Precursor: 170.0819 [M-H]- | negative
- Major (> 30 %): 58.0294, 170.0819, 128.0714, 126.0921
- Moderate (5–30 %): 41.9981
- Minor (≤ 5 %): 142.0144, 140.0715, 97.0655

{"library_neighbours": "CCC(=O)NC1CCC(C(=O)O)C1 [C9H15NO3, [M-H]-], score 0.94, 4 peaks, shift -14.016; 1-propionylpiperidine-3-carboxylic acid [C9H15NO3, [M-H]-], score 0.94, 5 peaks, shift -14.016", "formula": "C8H13NO3", "fragments": "128.0714 C6H10NO2-, 126.0921 C7H12NO-, 58.0294 C2H4NO-", "neutral_losses": "C2H2O (ketene) to 128.0714; CO2 (carbon dioxide) to 126.0921", "groups": "carboxylic acid, amide, pyrrolidine", "smiles": "C1(C)(C(=O)O)CCN(C(C)=O)C1", "name": "1-acetyl-3-methylpyrrolidine-3-carboxylic acid", "instrument": "Orbitrap ID-X", "collision_energy": "NCE 20/30/60 merged"}
